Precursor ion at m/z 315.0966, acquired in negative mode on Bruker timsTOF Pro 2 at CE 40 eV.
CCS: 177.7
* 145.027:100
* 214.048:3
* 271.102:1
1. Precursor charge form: [M-H]-
2. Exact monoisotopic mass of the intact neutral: 316.1035
3. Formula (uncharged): C14H15F3N2O3
4. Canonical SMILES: O=C(O)CN1CCN(C(=O)c2cccc(C(F)(F)F)c2)CC1
5. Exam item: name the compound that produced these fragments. 2-{4-[3-(trifluoromethyl)benzoyl]piperazin-1-yl}acetic acid
